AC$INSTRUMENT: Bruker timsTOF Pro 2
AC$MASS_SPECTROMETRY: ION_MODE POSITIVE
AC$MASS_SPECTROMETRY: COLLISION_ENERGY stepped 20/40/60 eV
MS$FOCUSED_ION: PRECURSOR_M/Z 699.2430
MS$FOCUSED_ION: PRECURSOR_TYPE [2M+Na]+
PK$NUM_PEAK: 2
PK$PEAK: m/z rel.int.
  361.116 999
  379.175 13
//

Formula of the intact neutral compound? C19H18N2O4
Annotated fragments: 361.116 C19H18N2NaO4+
